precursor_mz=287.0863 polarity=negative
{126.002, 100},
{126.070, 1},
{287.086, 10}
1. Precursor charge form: [M-H]-
2. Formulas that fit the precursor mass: C15H16N2O2S (+1.1 ppm), C12H17FN2O3S (-2.8 ppm), C10H17ClN6S (+4.1 ppm), C9H21ClN2O4S (+8.7 ppm); 44 CHNOPSFCl formulas within 10 ppm
3. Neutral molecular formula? C15H16N2O2S
4. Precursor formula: C15H15N2O2S-
5. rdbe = 9
6. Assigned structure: CCc1cc(NC(=O)c2ccc(C(N)=O)s2)ccc1C
7. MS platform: Bruker timsTOF Pro 2
8. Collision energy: 20 eV
9. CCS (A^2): 174.0
